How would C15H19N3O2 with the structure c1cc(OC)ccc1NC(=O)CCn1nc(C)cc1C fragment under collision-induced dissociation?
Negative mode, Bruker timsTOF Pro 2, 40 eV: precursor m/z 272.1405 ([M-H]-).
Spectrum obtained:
|m/z|intensidade (%)|
|-----|-----|
|78.0354|7|
|95.0615|8|
|106.0282|14|
|134.0237|100|
|257.1151|5|
